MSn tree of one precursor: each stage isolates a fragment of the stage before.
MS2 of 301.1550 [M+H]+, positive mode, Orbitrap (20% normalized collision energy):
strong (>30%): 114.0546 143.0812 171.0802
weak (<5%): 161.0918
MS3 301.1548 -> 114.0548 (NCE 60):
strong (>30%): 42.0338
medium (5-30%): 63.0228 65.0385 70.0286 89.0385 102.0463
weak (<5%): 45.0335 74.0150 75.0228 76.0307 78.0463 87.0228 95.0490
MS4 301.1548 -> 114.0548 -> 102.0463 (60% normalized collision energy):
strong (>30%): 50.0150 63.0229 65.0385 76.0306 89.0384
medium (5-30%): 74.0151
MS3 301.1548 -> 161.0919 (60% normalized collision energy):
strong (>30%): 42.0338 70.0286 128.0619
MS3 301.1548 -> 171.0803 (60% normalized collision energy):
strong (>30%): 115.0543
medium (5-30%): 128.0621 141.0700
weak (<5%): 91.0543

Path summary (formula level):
C17H21N2O3+ -(C12H13NO)-> C5H8NO2+
C17H21N2O3+ -(C5H10N2O2)-> C12H11O+
- Formula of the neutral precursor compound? C17H20N2O3
- Tentative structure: COc1ccc2ccccc2c1CNC(=O)N1CCOCC1
